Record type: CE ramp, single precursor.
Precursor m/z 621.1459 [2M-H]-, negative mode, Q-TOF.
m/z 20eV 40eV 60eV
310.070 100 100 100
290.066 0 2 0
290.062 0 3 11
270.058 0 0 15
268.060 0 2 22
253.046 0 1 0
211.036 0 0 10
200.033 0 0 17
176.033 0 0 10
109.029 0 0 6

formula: C15H12F3NO3
smiles: CN(Cc1cc(F)c(F)c(F)c1)C(=O)c1cc(O)cc(O)c1
